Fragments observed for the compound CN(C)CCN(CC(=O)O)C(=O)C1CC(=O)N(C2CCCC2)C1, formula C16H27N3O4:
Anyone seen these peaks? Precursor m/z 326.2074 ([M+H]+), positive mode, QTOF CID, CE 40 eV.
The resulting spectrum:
86.0601 3 C4H8NO+
98.0965 2 C6H12N+
102.0552 3 C4H8NO2+
130.0498 7 C5H8NO3+
140.0709 7 C7H10NO2+
152.1071 5 C9H14NO+
156.0662 100 C7H10NO3+
196.0970 2 C10H14NO3+
281.1494 10 C14H21N2O4+
Collision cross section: 177.5
